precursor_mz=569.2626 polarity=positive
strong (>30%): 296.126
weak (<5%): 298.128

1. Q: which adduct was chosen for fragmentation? [2M+Na]+
2. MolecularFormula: C16H19NO3
3. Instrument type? Bruker timsTOF Pro 2
4. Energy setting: 20 eV
5. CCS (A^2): 242.8
